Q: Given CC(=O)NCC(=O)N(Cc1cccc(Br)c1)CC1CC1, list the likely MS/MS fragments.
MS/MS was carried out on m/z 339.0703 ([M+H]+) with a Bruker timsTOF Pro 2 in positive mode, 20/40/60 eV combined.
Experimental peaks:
# big peaks [above 30% of base peak]
168.965	240.039
# mid-size peaks [5-30%]
90.047	185.992	197.992	243.013	267.014	297.060	339.071
# small peaks [below 5%]
89.040	100.040	225.986
CCS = 168.8
